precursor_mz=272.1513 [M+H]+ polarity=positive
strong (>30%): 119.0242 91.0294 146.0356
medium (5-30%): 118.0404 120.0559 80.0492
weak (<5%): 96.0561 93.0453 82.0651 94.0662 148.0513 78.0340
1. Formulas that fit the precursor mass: C6H19ClFN9 (+1.6 ppm), C11H18FN5O2 (-1.6 ppm), C14H17N5O (+2.6 ppm), C12H22N3O2P (-3.5 ppm), C9H23FN3O3P (-7.7 ppm); 14 CHNOPSFCl formulas within 10 ppm
2. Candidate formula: C14H17N5O
3. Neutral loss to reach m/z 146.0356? C7H14N2
4. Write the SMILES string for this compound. CN1CC2(CCN(C(=O)c3ccc4nncn4c3)C2)C1
5. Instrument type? Bruker timsTOF Pro 2
6. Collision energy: 60 eV
7. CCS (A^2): 175.5
